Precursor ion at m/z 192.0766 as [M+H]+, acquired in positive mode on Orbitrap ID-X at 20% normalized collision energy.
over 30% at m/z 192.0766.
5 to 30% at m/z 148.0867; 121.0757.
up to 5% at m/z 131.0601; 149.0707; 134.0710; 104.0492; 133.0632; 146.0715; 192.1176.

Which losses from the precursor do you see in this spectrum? CO2 (carbon dioxide) to 148.0867. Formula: C9H9N3O2. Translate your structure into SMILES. Cc1cnc2nn(CC(=O)O)cc2c1.
